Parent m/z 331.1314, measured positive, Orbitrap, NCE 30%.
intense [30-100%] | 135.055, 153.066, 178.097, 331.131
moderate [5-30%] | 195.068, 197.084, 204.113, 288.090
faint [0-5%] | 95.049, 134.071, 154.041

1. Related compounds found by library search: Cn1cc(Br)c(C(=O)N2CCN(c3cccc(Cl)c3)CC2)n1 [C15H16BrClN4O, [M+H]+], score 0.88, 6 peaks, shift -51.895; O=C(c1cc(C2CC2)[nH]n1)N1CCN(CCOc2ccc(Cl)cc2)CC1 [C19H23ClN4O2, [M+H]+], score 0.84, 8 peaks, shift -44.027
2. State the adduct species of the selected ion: [M+H]+
3. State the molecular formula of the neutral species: C17H19ClN4O
4. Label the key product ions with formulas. 288.090 C15H15ClN3O+, 178.097 C9H12N3O+, 135.055 C7H7N2O+
5. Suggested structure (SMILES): O=C(c1cc(C2CC2)[nH]n1)N1CCN(c2ccc(Cl)cc2)CC1
6. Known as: 1-(4-CHLOROPHENYL)-4-(3-CYCLOPROPYL-1H-PYRAZOLE-5-CARBONYL)PIPERAZINE
